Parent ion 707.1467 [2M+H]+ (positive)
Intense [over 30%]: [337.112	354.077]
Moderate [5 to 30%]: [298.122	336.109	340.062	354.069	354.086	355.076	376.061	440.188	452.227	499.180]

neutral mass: 353.0682
formula: C14H15N3O6S
rdbe: 9
groups: carboxylic acid, sulfonamide, benzene ring, pyrazole
smiles: Cn1ncc(NS(=O)(=O)c2ccc3c(c2)OCCCO3)c1C(=O)O
name: 4-(3,4-dihydro-2H-1,5-benzodioxepine-7-sulfonamido)-1-methyl-1H-pyrazole-5-carboxylic acid
instrument: Bruker timsTOF Pro 2
collision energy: 20 eV
ccs: 250.0
